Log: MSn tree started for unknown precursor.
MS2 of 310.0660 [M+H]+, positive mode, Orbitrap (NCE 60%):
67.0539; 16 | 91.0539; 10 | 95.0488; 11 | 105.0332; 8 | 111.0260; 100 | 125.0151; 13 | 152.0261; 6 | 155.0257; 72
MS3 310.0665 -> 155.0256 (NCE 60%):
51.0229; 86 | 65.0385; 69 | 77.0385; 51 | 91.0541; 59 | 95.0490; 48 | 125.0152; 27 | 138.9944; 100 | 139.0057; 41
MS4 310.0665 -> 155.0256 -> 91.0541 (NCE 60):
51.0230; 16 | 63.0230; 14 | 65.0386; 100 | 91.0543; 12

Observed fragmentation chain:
C15H17ClNO2S+ -(C7H9NOS)-> C8H8ClO+ -(CHClO)-> C7H7+
1. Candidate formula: C15H16ClNO2S
2. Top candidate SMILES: COC(=O)C(NCCc1cccs1)c1ccccc1Cl
